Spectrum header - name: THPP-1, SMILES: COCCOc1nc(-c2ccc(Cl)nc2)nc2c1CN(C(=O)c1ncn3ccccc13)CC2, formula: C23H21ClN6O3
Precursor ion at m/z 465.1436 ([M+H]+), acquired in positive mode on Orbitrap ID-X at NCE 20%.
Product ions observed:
- high: 145.0396 [C8H5N2O+] 163.0502 [C8H7N2O2+]
- low: 465.1458 [C23H22ClN6O3+]
